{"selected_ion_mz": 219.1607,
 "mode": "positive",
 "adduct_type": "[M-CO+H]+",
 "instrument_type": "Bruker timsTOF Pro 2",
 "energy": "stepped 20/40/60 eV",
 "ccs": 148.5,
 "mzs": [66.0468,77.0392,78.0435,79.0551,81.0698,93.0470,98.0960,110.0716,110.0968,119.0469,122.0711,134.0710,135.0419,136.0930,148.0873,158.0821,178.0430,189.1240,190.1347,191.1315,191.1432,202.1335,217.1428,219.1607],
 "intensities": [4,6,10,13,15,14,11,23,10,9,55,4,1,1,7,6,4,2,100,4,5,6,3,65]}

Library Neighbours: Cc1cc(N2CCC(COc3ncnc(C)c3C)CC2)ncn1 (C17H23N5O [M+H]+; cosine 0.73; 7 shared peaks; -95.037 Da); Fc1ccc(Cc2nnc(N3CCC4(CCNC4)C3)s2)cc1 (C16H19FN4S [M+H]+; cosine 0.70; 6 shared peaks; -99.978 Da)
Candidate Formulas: C13H18N4O (+1.1 ppm), C13H26S2 (+3.0 ppm), C11H23N2O2P (-5.6 ppm), C12H23ClN2O (-6.3 ppm), C8H18F4N4 (+6.4 ppm); 7 CHNOPSFCl formulas within 10 ppm
Formula: C13H18N4O
Smiles: Cc1ccnc(N2CC(=O)NC3CCCCC32)n1
